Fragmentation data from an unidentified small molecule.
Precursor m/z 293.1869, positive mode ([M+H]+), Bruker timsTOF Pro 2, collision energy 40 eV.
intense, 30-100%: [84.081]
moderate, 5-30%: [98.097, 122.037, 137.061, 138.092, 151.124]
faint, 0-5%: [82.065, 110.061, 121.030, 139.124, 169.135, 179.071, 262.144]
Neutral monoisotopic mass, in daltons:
292.1787
Ion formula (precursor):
C16H25N2O3+
Annotate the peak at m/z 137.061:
C8H9O2+
From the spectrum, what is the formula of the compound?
C16H24N2O3
How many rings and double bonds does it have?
6
SMILES:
CNC1CCCN(C(=O)CCOc2ccccc2OC)C1
